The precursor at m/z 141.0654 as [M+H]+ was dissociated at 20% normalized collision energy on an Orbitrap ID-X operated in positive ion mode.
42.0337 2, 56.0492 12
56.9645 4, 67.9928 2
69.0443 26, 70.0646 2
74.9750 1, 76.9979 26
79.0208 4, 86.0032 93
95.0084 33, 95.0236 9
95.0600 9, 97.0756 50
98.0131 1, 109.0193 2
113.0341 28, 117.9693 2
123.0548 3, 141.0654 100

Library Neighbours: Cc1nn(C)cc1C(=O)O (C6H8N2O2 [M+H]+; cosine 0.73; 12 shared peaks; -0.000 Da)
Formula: C6H8N2O2
Neutral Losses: H2O (water) to 123.0548, C2H4 (ethylene) to 113.0341, CO2 (carbon dioxide) to 97.0756, CH2O2 (formic acid (or H2O + CO)) to 95.0600
Smiles: c1c(C(=O)O)cnn1CC
